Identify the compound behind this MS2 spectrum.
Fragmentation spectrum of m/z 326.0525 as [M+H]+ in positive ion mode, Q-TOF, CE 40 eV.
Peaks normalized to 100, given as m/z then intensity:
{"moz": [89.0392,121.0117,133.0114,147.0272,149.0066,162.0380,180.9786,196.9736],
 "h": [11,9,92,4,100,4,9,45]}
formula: C14H15NO4S2
groups: carboxylic acid; sulfonamide; benzene ring; thiophene
smiles: CC1(C)CN(S(=O)(=O)c2csc3ccccc23)C1C(=O)O
